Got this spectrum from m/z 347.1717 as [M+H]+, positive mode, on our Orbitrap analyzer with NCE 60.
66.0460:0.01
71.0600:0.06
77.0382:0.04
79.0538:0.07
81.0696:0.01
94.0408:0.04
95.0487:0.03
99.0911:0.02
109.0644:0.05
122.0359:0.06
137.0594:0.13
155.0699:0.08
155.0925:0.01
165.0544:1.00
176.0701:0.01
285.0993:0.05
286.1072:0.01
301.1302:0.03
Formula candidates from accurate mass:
C16H30Cl2F2O (+0.7 ppm), C17H22N4O4 (+0.9 ppm), C15H24F2N4OS (+1.5 ppm), C14H26ClF3N2O2 (+2.7 ppm), C13H26F3N2O3P (+3.2 ppm); 29 CHNOPSFCl formulas within 5 ppm
What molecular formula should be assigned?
C17H22N4O4
What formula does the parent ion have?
C17H23N4O4+
Fingerprint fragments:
77.0382 = phenyl
How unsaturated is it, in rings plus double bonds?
9
Which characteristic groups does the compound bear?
amide, methoxy, benzene ring, pyrimidine
Structure, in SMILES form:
CCOc1ncc(NC(=O)c2ccc(OC)c(OC)c2)c(N(C)C)n1
